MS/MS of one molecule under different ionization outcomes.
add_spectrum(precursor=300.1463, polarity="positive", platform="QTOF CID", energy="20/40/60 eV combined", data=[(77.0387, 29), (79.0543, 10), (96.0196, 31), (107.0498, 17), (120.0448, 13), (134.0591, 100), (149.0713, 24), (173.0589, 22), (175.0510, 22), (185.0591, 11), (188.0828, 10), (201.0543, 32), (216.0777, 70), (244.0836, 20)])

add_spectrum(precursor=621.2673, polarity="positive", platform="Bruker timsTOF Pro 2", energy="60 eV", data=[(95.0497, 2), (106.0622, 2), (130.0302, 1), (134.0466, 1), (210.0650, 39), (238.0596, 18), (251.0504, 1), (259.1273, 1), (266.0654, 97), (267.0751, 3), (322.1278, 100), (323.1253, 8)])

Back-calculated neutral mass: 299.1390 from 300.1463 as [M+H]+; 299.1390 from 621.2673 as [2M+Na]+.
Q: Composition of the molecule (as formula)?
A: C15H17N5O2
Q: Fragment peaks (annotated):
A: from the [2M+Na]+ precursor, 322.1278 C15H17N5NaO2+, 266.0654 C11H9N5NaO2+
Q: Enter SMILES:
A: COc1ccccc1-c1noc(-c2cn(C(C)(C)C)nn2)n1
